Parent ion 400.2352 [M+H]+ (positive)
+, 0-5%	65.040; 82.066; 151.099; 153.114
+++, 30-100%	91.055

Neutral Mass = 399.2270
Formula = C21H29N5O3
Fragments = 91.055 C7H7+
Diagnostic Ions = 91.055 = benzyl/tropylium
Smiles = CC(C)CC(=O)N1CCC(c2n[nH]c(CNC(=O)OCc3ccccc3)n2)CC1
Instrument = Bruker timsTOF Pro 2
Collision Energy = 60 eV
Ccs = 191.0
